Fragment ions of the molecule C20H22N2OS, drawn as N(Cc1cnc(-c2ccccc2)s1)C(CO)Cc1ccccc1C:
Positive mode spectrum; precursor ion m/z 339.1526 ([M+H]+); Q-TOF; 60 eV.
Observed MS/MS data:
{174.038/100 104.050/84 70.996/64 130.066/47 77.039/6 162.038/4}
